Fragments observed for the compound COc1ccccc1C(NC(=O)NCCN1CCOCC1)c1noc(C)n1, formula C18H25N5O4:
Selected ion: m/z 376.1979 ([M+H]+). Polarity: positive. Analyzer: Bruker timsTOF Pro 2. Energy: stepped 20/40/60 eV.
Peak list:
> 30 %: [107.0499 [C7H7O+]; 114.0922 [C6H12NO+]; 157.0979 [C7H13N2O2+]; 203.0819 [C11H11N2O2+]; 376.1984 [C18H26N5O4+]]
5–30 %: [131.1186 [C6H15N2O+]; 220.1083 [C11H14N3O2+]; 289.1292 [C14H17N4O3+]]
